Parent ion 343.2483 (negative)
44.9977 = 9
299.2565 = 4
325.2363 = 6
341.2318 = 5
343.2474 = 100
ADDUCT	[M-H]-
NEUTRAL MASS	344.2563
CANDIDATE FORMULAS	C19H36O5 (-2.0 ppm), C15H32F4N4 (-2.1 ppm), C20H40S2 (-4.6 ppm); 6 CHNOPSFCl formulas within 5 ppm
FORMULA	C19H36O5
CLASS	Lipids and lipid-like molecules > Fatty Acyls > Fatty acids and conjugates
SMILES	CC(C)(CCCCCC(O)CCCCCC(C)(C)C(=O)O)C(=O)O
NAME	bempedoic acid
INSTRUMENT	Orbitrap ID-X
COLLISION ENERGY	60% (normalized)
